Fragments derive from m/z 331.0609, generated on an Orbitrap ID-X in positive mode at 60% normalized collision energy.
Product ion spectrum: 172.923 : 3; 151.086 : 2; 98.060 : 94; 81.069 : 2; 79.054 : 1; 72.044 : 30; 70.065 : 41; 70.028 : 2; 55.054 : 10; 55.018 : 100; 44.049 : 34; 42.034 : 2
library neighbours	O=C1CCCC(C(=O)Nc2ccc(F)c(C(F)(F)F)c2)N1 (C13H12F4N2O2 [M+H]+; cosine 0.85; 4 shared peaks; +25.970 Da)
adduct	[M+H]+
candidate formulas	C14H16Cl2N2O3 (-0.5 ppm), C10H14ClF3N4OS (+2.2 ppm), C8H17Cl2N6O2P (+2.6 ppm), C10H17ClF2N4S2 (-4.5 ppm); 50 CHNOPSFCl formulas within 5 ppm
formula	C14H16Cl2N2O3
fragments	98.060 C5H8NO+, 72.044 C3H6NO+, 70.065 C4H8N+, 55.018 C3H3O+, 44.049 C2H6N+
smiles	O=C1CCCC(C(=O)NCCOc2cccc(Cl)c2Cl)N1
